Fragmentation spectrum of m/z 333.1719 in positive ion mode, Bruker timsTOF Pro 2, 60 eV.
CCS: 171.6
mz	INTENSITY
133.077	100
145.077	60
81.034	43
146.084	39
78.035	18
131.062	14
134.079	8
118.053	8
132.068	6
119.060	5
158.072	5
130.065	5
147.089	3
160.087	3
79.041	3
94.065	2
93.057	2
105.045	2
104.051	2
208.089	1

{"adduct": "[M+H]+", "neutral_mass": "332.1637", "precursor_ion": "C20H21N4O+", "fragments": "145.077 C9H9N2+; 133.077 C8H9N2+; 81.034 C5H5O+", "formula": "C20H20N4O", "smiles": "Cc1nc2ccccn2c1CN(Cc1cccnc1)Cc1ccco1"}
